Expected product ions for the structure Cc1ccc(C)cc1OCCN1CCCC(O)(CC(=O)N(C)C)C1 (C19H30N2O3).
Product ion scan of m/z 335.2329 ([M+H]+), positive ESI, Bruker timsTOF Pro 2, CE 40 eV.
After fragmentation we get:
95.0729 17 = C6H9N+
96.0804 11 = C6H10N+
122.0969 13 = C8H12N+
123.1045 33 = C8H13N+
149.0965 11 = C10H13O+
152.1074 14 = C9H14NO+
244.1702 100 = C16H22NO+
272.1648 10 = C17H22NO2+
